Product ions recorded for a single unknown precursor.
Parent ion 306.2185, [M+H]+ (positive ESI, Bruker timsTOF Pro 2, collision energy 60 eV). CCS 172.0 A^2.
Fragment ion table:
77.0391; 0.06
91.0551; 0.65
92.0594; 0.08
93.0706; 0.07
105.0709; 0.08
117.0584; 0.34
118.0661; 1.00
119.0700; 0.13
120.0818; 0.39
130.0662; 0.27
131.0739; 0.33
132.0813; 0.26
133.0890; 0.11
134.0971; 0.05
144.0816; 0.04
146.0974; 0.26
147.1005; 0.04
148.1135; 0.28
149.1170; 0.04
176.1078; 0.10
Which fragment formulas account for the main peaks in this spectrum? 120.0818 C8H10N+; 118.0661 C8H8N+; 91.0551 C7H7+. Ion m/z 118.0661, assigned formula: C8H8N+. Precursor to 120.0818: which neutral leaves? C9H18N2O2. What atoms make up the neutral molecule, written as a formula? C17H27N3O2. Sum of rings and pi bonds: 6. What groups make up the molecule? secondary amine, tertiary amine, aniline nitrogen, benzene ring, morpholine. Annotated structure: CN1CCOC(CNCc2ccccc2N2CCOCC2)C1.
